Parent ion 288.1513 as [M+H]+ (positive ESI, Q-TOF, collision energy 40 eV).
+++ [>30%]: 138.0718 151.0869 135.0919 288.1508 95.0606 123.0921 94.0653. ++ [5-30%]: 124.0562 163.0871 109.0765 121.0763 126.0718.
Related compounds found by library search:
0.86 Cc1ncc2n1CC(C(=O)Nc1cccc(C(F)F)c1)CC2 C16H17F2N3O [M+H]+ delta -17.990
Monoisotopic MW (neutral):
287.1434
Composition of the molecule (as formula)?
C16H18FN3O
Best-matching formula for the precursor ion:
C16H19FN3O+
Product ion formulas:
151.0869 C8H11N2O+; 138.0718 C8H9FN+; 135.0919 C8H11N2+; 123.0921 C7H11N2+; 95.0606 C5H7N2+
Proposed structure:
Cc1ccc(F)c(NC(=O)C2CCc3cnc(C)n3C2)c1
